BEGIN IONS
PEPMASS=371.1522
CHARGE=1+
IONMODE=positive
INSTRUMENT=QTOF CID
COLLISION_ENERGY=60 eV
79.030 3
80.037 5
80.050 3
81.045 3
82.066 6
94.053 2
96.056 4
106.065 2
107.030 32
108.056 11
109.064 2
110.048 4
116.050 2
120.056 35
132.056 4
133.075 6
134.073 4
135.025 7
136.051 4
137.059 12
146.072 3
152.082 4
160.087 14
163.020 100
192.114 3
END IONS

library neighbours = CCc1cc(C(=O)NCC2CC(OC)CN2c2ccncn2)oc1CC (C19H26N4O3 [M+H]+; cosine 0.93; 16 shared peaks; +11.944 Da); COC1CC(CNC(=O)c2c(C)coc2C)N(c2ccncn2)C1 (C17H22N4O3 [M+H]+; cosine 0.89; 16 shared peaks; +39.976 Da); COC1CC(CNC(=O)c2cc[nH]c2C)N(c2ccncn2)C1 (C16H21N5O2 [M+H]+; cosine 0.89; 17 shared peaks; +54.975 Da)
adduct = [M+H]+
neutral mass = 370.1441
formula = C19H19FN4O3
smiles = COC1CC(CNC(=O)c2coc3cc(F)ccc23)N(c2ccncn2)C1
